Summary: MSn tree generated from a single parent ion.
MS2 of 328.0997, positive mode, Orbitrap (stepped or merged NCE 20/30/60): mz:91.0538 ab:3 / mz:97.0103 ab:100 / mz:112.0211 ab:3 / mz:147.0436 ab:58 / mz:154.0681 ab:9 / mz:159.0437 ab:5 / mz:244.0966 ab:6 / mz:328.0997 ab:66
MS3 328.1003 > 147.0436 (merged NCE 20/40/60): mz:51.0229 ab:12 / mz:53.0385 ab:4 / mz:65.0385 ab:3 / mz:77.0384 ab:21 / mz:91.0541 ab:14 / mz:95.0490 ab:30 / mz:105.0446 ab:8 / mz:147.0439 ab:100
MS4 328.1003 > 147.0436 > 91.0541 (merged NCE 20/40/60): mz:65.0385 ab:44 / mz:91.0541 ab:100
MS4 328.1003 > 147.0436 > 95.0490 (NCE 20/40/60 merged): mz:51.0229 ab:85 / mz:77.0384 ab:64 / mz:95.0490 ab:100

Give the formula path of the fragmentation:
C18H18NO3S+ -(C9H11NOS)-> C9H7O2+ -(C2O2)-> C7H7+
C18H18NO3S+ -(C9H11NOS)-> C9H7O2+ -(C3O)-> C6H7O+
Q: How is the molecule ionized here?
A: [M+H]+
Q: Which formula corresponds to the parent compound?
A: C18H17NO3S
Q: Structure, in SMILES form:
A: CCCN(Cc1ccsc1)C(=O)c1cc(=O)c2ccccc2o1
